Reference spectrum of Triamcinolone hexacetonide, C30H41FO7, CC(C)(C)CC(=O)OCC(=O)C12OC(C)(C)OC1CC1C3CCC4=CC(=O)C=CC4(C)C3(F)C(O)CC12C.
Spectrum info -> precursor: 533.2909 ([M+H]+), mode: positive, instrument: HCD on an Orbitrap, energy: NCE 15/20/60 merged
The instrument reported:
| m/z | интенсивность (%) | отнесение |
| ---: | ---: | ---: |
| 57.0696 | 100 | C4H9+ |
| 99.0801 | 67 | C6H11O+ |
| 415.2115 | 28 | C24H31O6+ |
| 71.0852 | 21 | C5H11+ |
| 397.2015 | 15 | C21H30FO6+ |
| 339.1590 | 11 | C21H23O4+ |
| 147.0802 | 9 | C10H11O+ |
| 171.0804 | 9 | C12H11O+ |
| 357.1690 | 7 | C21H25O5+ |
| 45.0333 | 7 | C2H5O+ |
| 121.0647 | 6 | C8H9O+ |
| 321.1490 | 6 | C21H21O3+ |
| 225.1275 | 6 | C16H17O+ |
| 89.0593 | 5 | C4H9O2+ |
| 159.0803 | 5 | C11H11O+ |
| 133.0857 | 5 |  |
